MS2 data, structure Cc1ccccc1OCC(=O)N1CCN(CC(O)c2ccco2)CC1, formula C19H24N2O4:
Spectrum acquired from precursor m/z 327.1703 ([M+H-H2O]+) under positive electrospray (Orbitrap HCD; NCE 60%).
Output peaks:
55.018 9 C3H3O+
56.049 7 C3H6N+
68.049 18 C4H6N+
70.065 14 C4H8N+
71.060 9
82.041 15 C5H6O+
83.073 6 C5H9N+
91.054 19 C7H7+
94.065 7 C6H8N+
95.049 7 C6H7O+
97.076 100 C5H9N2+
106.065 16 C7H8N+
112.075 30 C6H10NO+
121.064 16 C8H9O+
122.060 12 C7H8NO+
136.075 17 C8H10NO+
139.086 13 C7H11N2O+
148.075 15 C9H10NO+
177.102 7 C10H13N2O+
178.110 8 C10H14N2O+
